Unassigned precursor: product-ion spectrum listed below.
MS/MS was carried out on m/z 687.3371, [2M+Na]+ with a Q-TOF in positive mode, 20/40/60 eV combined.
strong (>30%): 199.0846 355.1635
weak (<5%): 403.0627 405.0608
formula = C18H24N2O4
smiles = CCC(CC)(CC(=O)Nc1cccc(N2CCCC2=O)c1)C(=O)O
